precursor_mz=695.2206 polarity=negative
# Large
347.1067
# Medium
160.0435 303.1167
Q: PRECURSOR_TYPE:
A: [2M-H]-
Q: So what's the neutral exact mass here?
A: 348.1144
Q: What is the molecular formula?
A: C17H20N2O4S
Q: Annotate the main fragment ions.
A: 160.0435 C6H10NO2S-
Q: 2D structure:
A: C1(C(=O)NC2(C(=O)O)CCSCC2)CC(=O)N(C)c2ccccc21
Q: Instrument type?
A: Bruker timsTOF Pro 2
Q: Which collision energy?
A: 40 eV
Q: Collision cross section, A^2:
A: 247.5
